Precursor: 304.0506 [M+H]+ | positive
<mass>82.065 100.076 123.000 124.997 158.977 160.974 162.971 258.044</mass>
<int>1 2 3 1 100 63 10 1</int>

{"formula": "C13H15Cl2NO3", "fragments": "158.977 C7H5Cl2+; 123.000 C7H4Cl+", "groups": "carboxylic acid, alcohol, tertiary amine, benzene ring, piperidine, aryl chloride", "smiles": "O=C(O)C1(O)CCCN(Cc2cc(Cl)ccc2Cl)C1", "instrument": "Bruker timsTOF Pro 2", "collision_energy": "40 eV", "ccs": "163.4"}
